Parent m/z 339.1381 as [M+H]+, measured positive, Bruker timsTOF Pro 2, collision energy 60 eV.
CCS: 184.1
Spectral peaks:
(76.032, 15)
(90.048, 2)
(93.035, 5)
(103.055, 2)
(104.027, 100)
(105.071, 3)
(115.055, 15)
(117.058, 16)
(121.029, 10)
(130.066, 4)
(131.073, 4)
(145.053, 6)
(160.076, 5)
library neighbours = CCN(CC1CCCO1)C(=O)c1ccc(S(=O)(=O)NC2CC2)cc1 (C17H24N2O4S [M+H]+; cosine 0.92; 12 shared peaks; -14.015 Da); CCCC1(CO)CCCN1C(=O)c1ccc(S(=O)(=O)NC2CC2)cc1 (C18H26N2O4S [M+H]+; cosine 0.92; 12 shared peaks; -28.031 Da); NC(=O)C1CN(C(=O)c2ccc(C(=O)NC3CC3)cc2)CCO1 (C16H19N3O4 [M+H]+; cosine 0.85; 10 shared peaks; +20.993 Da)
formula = C16H22N2O4S
fragments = 160.076 C10H10NO+; 145.053 C9H7NO+; 131.073 C9H9N+; 130.066 C9H8N+; 117.058 C8H7N+; 104.027 C7H4O+; 93.035 C6H5O+; 76.032 C6H4+
smiles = CC1CN(C(=O)c2ccc(S(=O)(=O)NC3CC3)cc2)CCCO1
